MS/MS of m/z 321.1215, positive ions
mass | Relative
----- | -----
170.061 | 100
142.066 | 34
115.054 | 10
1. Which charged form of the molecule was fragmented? [M+H-NH3]+
2. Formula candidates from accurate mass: C12H24FN5OS2 (+0.4 ppm), C17H18F3N3O (+1.7 ppm), C13H20N7O2P (-2.5 ppm), C11H20F5N3O3 (-5.1 ppm), C8H22ClF2N7O3 (-9.8 ppm); 48 CHNOPSFCl formulas within 10 ppm
3. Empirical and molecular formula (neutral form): C17H18F3N3O
4. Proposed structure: Cc1ccc2cccc(C(=O)N3CC(N)CCC3C(F)(F)F)c2n1
5. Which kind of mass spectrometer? Bruker timsTOF Pro 2
6. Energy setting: 40 eV
7. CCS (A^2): 167.2
